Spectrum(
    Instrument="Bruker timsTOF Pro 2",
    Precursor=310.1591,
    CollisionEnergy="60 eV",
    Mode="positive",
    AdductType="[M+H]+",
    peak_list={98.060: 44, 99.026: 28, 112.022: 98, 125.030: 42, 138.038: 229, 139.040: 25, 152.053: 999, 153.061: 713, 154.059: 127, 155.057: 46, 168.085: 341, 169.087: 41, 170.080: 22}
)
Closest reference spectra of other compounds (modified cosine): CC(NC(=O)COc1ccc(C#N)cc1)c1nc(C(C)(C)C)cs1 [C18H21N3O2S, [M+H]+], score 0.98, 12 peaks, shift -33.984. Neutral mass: 309.1511. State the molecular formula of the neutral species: C15H23N3O2S. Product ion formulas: 168.085 C9H14NS+; 153.061 C8H11NS+; 152.053 C8H10NS+; 138.038 C7H8NS+; 125.030 C6H7NS+; 112.022 C5H6NS+; 98.060 C5H8NO+. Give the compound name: (2R)-N-[1-(4-tert-butyl-1,3-thiazol-2-yl)ethyl]-6-oxopiperidine-2-carboxamide. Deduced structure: C(=O)(NC(C)c1nc(C(C)(C)C)cs1)C1CCCC(=O)N1.
